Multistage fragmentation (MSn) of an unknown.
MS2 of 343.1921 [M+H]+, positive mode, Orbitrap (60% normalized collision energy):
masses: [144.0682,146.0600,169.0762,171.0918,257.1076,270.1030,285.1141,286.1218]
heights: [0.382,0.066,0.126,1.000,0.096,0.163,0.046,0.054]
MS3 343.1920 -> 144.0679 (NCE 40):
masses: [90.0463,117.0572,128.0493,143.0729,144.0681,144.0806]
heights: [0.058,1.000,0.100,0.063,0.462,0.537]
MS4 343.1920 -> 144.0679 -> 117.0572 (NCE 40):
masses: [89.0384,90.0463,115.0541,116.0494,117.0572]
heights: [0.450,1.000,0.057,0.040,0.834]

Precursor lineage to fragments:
C22H23N4+ -(C13H15N2)-> C9H8N2+ -(CHN)-> C8H7N+
FORMULA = C22H22N4
SMILES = CCn1c(=NN=c2ccc3ccccc3n2CC)ccc2ccccc21
